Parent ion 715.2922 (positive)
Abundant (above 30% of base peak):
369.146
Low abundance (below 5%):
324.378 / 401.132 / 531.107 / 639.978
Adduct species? [2M+Na]+
Neutral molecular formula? C18H22N2O5
MS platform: Bruker timsTOF Pro 2
Collision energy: 20 eV
CCS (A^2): 254.5
